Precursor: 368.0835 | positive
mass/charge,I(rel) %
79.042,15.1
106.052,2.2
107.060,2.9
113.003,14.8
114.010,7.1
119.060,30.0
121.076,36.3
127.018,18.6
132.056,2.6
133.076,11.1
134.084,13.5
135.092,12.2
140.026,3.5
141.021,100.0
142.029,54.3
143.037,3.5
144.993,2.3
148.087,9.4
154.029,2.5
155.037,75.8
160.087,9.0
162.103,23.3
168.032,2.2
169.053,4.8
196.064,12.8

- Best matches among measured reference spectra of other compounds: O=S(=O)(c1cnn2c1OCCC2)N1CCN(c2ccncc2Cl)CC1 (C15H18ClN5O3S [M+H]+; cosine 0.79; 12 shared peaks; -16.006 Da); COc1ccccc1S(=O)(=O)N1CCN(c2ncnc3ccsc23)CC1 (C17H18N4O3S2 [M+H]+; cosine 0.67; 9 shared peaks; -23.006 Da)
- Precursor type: [M+H]+
- Neutral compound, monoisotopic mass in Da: 367.0757
- Formula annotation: C16H18ClN3O3S
- What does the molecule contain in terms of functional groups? methoxy, sulfonamide, benzene ring, pyridine, piperazine, aryl chloride
- SMILES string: n1ccc(N2CCN(S(=O)(=O)c3ccc(OC)cc3)CC2)c(Cl)c1
- Common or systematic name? 1-(3-chloropyridin-4-yl)-4-(4-methoxybenzenesulfonyl)piperazine
- Instrument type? Orbitrap ID-X
- Collision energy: 60% (normalized)
